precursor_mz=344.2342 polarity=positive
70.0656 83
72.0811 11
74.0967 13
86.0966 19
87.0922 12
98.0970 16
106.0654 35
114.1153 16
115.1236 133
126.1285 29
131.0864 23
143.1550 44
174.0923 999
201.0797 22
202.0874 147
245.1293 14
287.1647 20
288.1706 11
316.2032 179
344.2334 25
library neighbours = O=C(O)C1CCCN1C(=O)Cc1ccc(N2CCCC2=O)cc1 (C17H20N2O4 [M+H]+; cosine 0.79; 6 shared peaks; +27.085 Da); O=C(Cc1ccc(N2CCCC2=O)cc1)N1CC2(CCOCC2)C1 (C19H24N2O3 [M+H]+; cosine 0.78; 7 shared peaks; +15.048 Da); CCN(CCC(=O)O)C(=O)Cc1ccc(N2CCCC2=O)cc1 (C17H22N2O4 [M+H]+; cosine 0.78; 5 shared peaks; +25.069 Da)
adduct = [M+H]+
neutral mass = 343.2260
candidate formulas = C12H31ClFN7O (+1.9 ppm), C18H34NO3P (-2.1 ppm), C20H29N3O2 (+2.8 ppm), C18H28F3N3 (+9.9 ppm); 20 CHNOPSFCl formulas within 10 ppm
formula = C20H29N3O2
fragments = 316.2032 C18H26N3O2+, 202.0874 C12H12NO2+, 174.0923 C11H12NO+
rdbe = 8
smiles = CCN(CC)C1CCN(C(=O)Cc2ccc(N3CCCC3=O)cc2)C1
instrument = Bruker timsTOF Pro 2
collision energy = 40 eV
ccs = 178.8
